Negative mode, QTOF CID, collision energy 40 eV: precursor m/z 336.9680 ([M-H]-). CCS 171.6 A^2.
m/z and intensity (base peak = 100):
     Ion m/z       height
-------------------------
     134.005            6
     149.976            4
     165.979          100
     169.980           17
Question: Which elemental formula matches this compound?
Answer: C14H8ClFN2OS2
Question: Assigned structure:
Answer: O=C(Nc1ccc(F)cc1Cl)c1cnc(-c2cccs2)s1
